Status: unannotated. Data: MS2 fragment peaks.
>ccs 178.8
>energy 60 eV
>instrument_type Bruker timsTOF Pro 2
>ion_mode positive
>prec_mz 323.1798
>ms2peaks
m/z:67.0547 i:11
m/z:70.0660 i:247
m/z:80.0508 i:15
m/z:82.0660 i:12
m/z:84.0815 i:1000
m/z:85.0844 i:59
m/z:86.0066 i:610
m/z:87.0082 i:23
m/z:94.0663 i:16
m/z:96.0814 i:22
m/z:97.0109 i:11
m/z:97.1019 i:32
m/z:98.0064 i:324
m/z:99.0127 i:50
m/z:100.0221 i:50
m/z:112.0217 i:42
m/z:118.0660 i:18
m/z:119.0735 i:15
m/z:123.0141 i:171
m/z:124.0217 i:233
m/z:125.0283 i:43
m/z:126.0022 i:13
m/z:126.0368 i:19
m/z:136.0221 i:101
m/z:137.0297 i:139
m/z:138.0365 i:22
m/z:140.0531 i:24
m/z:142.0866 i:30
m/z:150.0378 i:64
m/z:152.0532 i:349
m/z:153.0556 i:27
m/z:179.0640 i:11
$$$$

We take [M+H]+, so the intact neutral weighs 323.1798 - 1.0073 = 322.1725 Da.
Q: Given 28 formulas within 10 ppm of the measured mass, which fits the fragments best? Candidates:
C14H27FN2O3S -0.4 ppm, 58%
C17H26N2O2S +3.2 ppm, 86%
C10H23FN8OS +8.0 ppm, 82%
C12H24F2N6S -8.1 ppm, 81%
Top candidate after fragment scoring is C17H26N2O2S at +3.2 ppm with RDBE 6.
Working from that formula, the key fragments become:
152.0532 C8H10NS+, loss of C9H17NO2
98.0064 C4H4NS+, loss of C13H23NO2
86.0066 C3H4NS+, loss of C14H23NO2
84.0815 C5H10N+, loss of C12H17NO2S; tetrahydropyridinium (piperidine type)
70.0660 C4H8N+, loss of C13H19NO2S
Bond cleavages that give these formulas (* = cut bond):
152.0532 *CCCCC(*)c1nccs1
98.0064 *C(*)c1nccs1
86.0066 *c1nccs1
84.0815 *C1CCCCN1*
These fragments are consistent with 2-[(2-methylcyclohexyl)oxy]-1-[2-(1,3-thiazol-2-yl)piperidin-1-yl]ethan-1-one, C17H26N2O2S (CC1CCCCC1OCC(=O)N1CCCCC1c1nccs1).
